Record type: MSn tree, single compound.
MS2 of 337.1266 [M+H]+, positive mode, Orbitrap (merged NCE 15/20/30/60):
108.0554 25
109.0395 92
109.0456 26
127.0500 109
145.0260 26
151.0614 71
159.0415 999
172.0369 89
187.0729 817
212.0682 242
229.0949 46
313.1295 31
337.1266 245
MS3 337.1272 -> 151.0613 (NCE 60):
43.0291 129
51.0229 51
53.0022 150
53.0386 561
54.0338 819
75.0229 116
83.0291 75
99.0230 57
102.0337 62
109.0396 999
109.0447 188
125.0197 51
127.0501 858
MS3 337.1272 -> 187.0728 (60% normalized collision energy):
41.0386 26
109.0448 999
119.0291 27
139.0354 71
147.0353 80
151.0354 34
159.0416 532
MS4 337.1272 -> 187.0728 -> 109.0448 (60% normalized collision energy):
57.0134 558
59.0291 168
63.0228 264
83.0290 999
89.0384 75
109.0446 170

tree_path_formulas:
C16H16F3N4O+ -(C10H9F3)-> C6H7N4O+
C16H16F3N4O+ -(C6H6N4O)-> C10H10F3+ -(C3H4F2)-> C7H6F+
1. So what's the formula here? C16H15F3N4O
2. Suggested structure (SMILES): n1oc(-c2cc(C)[nH]n2)nc1C(C)(C)c1cccc(C(F)(F)F)c1
